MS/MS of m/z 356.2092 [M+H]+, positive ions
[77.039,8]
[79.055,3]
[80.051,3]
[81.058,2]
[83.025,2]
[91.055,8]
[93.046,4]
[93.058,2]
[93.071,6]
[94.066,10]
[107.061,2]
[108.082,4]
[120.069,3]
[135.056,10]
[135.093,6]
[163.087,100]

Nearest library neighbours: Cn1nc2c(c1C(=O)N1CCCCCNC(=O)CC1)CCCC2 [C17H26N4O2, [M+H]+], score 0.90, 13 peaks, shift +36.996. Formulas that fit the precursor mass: C10H27FN9O2P (+2.8 ppm), C19H25N5O2 (+3.1 ppm), C11H29N7O4S (+4.9 ppm), C16H31F2NO3S (+7.5 ppm), C17H24F3N5 (+10.0 ppm); 33 CHNOPSFCl formulas within 10 ppm. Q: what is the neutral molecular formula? C19H25N5O2. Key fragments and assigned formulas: 163.087 C9H11N2O+, 135.056 C7H7N2O+, 91.055 C7H7+. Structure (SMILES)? Cc1nnc(C23CCCC2CN(C(=O)c2c4c(nn2C)CCCC4)C3)o1. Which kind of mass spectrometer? Bruker timsTOF Pro 2. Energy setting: 60 eV. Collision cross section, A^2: 186.8.
